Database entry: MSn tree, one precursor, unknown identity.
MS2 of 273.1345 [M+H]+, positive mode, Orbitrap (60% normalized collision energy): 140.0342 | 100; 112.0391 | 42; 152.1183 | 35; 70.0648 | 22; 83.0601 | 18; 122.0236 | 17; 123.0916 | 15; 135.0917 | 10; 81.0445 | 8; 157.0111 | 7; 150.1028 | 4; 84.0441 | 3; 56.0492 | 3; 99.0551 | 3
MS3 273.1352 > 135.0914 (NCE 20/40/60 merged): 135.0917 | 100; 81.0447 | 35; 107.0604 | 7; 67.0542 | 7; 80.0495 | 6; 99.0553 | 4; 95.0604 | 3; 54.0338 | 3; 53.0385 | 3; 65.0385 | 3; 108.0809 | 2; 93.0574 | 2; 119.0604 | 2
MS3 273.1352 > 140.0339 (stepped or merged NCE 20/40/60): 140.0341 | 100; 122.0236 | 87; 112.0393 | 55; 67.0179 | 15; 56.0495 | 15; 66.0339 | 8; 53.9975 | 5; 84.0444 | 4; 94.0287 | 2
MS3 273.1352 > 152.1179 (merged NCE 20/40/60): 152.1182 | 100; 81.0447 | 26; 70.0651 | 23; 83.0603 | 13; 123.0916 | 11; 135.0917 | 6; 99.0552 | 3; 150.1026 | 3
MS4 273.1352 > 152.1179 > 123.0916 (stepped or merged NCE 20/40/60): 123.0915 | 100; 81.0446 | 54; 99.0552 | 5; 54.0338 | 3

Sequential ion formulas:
C14H17N4O2+ -(C6H6N2O2)-> C8H11N2+
C14H17N4O2+ -(C6H3NO2)-> C8H14N3+ -(CH3N)-> C7H11N2+
Question: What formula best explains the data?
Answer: C14H16N4O2
Question: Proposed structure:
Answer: O=C(c1ccc[nH]c1=O)N1CCCC(c2ccn[nH]2)C1
